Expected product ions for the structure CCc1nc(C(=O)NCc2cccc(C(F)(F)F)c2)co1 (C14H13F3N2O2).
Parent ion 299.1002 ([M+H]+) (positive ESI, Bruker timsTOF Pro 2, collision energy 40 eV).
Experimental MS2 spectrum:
[96.0450, 4%],[109.0456, 14%],[119.0297, 2%] [C8H4F+],[124.0403, 9%] [C6H6NO2+],[139.0362, 3%],[159.0423, 100%] [C8H6F3+]
Collision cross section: 169.8
